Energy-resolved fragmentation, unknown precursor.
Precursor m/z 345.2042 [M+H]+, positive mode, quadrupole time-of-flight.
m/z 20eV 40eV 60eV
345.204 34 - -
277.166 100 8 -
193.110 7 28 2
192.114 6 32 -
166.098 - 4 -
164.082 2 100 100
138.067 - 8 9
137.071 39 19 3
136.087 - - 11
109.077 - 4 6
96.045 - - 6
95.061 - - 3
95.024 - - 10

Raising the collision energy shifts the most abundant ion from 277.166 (C14H21N4O2+) to 164.082 (C8H10N3O+).
- What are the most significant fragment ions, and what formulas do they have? 277.166 C14H21N4O2+; 193.110 C9H13N4O+; 192.114 C10H14N3O+; 164.082 C8H10N3O+; 137.071 C7H9N2O+; 136.087 C7H10N3+
- Give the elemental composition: C17H24N6O2
- What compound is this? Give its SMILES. CCOc1ccnc(N2CCN(C(=O)CCCn3cccn3)CC2)n1
